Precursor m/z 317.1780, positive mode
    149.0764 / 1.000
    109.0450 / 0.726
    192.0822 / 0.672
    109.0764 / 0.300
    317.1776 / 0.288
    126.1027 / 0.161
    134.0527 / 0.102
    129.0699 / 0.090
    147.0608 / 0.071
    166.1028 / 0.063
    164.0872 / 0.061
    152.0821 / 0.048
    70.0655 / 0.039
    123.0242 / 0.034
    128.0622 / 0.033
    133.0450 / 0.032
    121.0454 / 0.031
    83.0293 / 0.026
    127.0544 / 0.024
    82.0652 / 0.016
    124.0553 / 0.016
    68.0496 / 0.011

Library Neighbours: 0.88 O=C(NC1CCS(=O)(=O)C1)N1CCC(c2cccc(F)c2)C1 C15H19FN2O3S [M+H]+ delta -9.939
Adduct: [M+H]+
Formula: C17H21FN4O
Fragments: 192.0822 C11H11FNO+, 149.0764 C10H10F+, 147.0608 C10H8F+, 134.0527 C9H7F+, 129.0699 C10H9+, 126.1027 C6H12N3+, 109.0764 C6H9N2+, 109.0450 C7H6F+
Diagnostic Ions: 109.0450 = fluorobenzyl; 70.0655 = pyrrolinium (proline/pyrrolidine immonium)
Smiles: c1(CCNC(=O)N2CCCC2c2ccc(F)cc2)cnn(C)c1
Name: 2-(4-fluorophenyl)-N-[2-(1-methyl-1H-pyrazol-4-yl)ethyl]pyrrolidine-1-carboxamide
Instrument: Bruker timsTOF Pro 2
Collision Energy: 20/40/60 eV combined
Ccs: 166.3
